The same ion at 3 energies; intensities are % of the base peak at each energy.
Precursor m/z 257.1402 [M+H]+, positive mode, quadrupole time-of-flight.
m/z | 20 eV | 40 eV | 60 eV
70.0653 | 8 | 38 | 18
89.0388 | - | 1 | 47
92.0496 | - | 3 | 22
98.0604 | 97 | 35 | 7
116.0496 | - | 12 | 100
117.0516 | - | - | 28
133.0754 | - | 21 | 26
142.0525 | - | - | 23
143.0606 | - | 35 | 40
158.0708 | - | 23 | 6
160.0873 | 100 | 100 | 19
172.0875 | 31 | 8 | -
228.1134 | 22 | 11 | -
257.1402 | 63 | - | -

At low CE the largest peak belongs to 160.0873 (C9H10N3+); by high CE, 116.0496 (C8H6N+) is largest.
Peak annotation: 228.1134 C13H14N3O+, 172.0875 C10H10N3+, 160.0873 C9H10N3+, 158.0708 C9H8N3+, 143.0606 C9H7N2+, 142.0525 C9H6N2+, 133.0754 C8H9N2+, 116.0496 C8H6N+
Give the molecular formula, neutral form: C14H16N4O
Inferred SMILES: O=C(Nc1cccc(-c2cc[nH]n2)c1)C1CCNC1
